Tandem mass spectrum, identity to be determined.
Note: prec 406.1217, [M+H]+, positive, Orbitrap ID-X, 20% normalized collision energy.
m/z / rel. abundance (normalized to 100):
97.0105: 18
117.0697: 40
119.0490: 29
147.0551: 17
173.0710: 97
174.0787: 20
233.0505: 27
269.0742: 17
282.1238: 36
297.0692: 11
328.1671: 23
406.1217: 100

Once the [M+H]+ adduct is accounted for, M = 406.1217 - 1.0073 = 405.1144 Da.
Elemental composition C22H19N3O3S (-0.7 ppm, RDBE 15), picked from 83 formulas within 5 ppm.
Diagnostic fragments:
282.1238 C16H16N3O2+, loss of C6H4OS
233.0505 C12H11NO2S+, loss of C10H9N2O
174.0787 C10H10N2O+, loss of C12H10NO2S
173.0710 C10H9N2O+, loss of C12H11NO2S
119.0490 C8H7O+, loss of C14H13N3O2S
Compound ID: N-(4-{[5-(2-METHYLPHENYL)-1,3,4-OXADIAZOL-2-YL]METHOXY}PHENYL)-2-(THIOPHEN-2-YL)ACETAMIDE; molecular formula C22H19N3O3S; SMILES Cc1ccccc1-c1nnc(COc2ccc(NC(=O)Cc3cccs3)cc2)o1
